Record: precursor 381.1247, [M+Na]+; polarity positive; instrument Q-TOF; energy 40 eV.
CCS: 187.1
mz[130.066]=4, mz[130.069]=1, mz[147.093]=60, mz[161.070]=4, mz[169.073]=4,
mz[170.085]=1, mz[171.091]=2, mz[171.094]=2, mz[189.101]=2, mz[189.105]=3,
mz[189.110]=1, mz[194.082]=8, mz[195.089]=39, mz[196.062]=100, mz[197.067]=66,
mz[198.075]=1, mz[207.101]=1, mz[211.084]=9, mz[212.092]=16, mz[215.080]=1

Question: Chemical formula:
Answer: C19H22N2O3S
Question: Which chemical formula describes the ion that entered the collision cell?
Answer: C19H22N2NaO3S+
Question: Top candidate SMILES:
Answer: CCc1ccc(S(=O)(=O)N2CCCc3cccc(NC(C)=O)c32)cc1
